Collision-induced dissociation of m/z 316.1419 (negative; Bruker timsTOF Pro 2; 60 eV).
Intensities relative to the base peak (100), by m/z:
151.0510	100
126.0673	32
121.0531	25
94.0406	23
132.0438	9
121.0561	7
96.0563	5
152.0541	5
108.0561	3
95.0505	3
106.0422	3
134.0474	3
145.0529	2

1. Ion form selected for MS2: [M-H]-
2. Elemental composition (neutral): C15H19N5O3
3. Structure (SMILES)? COCc1nc2n(n1)CC(Nc1ccc([N+](=O)[O-])c(C)c1)CC2
